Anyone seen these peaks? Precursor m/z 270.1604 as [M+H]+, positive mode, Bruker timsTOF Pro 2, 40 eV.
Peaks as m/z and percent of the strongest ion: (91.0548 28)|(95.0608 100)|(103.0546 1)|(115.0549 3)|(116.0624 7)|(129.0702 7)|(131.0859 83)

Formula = C16H19N3O
Smiles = Cn1ccc(CNC(=O)C2CCc3ccccc3C2)n1
